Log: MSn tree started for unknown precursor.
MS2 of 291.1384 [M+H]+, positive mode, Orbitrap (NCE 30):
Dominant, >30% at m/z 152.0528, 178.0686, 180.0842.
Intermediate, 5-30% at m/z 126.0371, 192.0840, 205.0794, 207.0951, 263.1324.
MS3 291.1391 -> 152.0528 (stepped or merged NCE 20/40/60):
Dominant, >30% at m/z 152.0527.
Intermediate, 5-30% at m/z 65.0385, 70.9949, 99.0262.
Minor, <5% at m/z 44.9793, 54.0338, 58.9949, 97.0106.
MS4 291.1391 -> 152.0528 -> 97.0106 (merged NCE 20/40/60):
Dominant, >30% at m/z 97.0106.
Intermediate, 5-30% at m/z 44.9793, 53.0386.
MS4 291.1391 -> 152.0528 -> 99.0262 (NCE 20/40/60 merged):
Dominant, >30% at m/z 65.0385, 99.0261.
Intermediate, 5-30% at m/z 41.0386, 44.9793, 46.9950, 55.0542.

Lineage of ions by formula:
C13H19N6S+ -(C5H9N5)-> C8H10NS+ -(C3H5N)-> C5H5S+
C13H19N6S+ -(C5H9N5)-> C8H10NS+ -(C3H3N)-> C5H7S+
1. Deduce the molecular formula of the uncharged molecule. C13H18N6S
2. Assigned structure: Cn1nnnc1N1CCCC(c2nc3c(s2)CCC3)C1
